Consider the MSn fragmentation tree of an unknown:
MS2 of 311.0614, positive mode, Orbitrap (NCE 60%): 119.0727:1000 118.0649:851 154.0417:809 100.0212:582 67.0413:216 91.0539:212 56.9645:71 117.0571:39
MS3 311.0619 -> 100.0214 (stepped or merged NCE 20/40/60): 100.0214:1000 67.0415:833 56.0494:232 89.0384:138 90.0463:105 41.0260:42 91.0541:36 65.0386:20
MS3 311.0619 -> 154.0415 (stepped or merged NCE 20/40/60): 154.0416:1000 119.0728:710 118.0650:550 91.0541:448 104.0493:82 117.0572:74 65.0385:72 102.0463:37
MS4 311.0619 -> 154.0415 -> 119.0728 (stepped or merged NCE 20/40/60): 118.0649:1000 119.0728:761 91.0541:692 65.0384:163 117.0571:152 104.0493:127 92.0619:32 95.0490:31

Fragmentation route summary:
C14H16ClN2O2S+ -(C10H10ClNO2)-> C4H6NS+
C14H16ClN2O2S+ -(C6H7NO2S)-> C8H9ClN+ -(Cl)-> C8H9N+
Q: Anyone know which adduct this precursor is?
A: [M+H]+
Q: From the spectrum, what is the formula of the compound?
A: C14H15ClN2O2S
Q: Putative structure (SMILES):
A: COC(CNC(=O)Nc1cccs1)c1ccccc1Cl
